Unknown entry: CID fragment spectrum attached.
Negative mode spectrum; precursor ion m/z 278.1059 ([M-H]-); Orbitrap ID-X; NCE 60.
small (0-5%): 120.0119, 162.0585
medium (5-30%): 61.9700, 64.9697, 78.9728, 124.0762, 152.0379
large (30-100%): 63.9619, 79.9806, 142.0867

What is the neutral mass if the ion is [M-H]-? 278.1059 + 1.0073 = 279.1132 Da.
12 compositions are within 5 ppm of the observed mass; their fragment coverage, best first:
C11H21NO5S -3.1 ppm, 100%
C9H15F2N5O3 -4.0 ppm, 33%
C13H18N3O2P -1.7 ppm, 30%
C12H14FN5O2 +0.1 ppm, 25%
Anyone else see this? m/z 63.9619 fits O2S- from C11H21NO5S but nothing from C9H15F2N5O3.
Top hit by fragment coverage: C11H21NO5S [-3.1 ppm, RDBE 2]
Interpreting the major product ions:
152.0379 C4H10NO3S-, loss of C7H10O2
142.0867 C7H12NO2-, loss of C4H8O3S
79.9806 H2NO2S-, loss of C11H18O3
78.9728 HNO2S-, loss of C11H19O3
64.9697 HO2S-, loss of C11H19NO3
63.9619 O2S-, loss of C11H20NO3
61.9700 NOS-, loss of C11H20O4
Conclusion: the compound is COCC(C)S(=O)(=O)NC1CCC(C(=O)O)CC1, formula C11H21NO5S.
